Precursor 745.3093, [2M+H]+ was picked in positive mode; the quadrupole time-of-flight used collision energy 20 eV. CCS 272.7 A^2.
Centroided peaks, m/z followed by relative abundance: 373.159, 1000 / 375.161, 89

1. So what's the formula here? C20H24N2O3S
